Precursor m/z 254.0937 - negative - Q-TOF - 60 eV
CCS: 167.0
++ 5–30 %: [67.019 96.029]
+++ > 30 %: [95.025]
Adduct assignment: [M-H]-. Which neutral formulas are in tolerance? C6H15ClFN7O (-0.3 ppm), C14H13N3O2 (+0.8 ppm), C9H13F4N3O (+5.9 ppm); 16 CHNOPSFCl formulas within 10 ppm. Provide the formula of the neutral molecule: C14H13N3O2. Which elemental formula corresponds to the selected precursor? C14H12N3O2-. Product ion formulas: 95.025 C4H3N2O-; 67.019 C4H3O-. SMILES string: N(C(=O)c1ccc(=O)[nH]n1)C1CCc2ccccc21. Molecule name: N-(2,3-dihydro-1H-inden-1-yl)-6-oxo-1,6-dihydropyridazine-3-carboxamide.
